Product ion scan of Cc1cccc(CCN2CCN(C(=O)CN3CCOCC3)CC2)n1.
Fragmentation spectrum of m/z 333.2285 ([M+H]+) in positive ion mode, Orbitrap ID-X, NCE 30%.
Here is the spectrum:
Big peaks, over 30% | 100.076; 226.155
Mid-size peaks, 5 to 30% | 98.060; 333.228
Small peaks, up to 5% | 120.081; 218.165
